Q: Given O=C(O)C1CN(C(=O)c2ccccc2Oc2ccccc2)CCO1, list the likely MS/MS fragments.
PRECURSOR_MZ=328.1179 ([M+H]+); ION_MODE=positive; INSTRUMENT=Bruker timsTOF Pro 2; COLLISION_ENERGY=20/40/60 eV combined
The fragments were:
strong (>30%): 197.060 [C13H9O2+]
medium (5-30%): 115.055 141.071 [C11H9+]
weak (<5%): 77.039 [C6H5+] 328.119 [C18H18NO5+]
Collision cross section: 173.2
